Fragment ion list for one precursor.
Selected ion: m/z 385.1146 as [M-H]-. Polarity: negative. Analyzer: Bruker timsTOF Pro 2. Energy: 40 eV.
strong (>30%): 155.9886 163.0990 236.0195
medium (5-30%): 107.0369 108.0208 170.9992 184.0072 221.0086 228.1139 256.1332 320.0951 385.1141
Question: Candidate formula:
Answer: C16H20F2N4O3S
Question: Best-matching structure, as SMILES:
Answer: c1cc(S(=O)(=O)NC2CCc3nc(CC)nn3C2)ccc1OCC(F)F
